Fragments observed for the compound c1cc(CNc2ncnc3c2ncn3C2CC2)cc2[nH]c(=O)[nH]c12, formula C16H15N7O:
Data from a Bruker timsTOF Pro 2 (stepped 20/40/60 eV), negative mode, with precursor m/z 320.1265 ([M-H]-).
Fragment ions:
174.079/100 C8H8N5-;
145.040/67 C8H5N2O-;
320.127/39 C16H14N7O-;
133.039/24;
134.046/15 C5H4N5-;
117.045/9 C7H5N2-;
132.032/7 C5H2N5-;
92.025/3
Ion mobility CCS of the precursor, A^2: 191.2
